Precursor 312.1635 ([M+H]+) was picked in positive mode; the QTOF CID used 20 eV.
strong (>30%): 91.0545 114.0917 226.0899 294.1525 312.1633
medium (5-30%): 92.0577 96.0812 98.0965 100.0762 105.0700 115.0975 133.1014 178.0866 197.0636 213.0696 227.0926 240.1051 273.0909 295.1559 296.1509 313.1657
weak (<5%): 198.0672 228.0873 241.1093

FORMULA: C16H25NO3S
NAME: 1-(2-tert-butylbenzenesulfonyl)-2-methylpiperidin-4-ol
SMILES: CC1CC(O)CCN1S(=O)(=O)c1ccccc1C(C)(C)C
